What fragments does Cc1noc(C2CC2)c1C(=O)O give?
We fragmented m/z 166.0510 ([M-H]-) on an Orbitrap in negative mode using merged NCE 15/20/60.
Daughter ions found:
mz=52.019, height=4 | mz=65.039, height=3 | mz=65.998, height=17 | mz=94.066, height=13 | mz=107.037, height=27 | mz=121.053, height=8 | mz=122.061, height=100 | mz=166.051, height=46
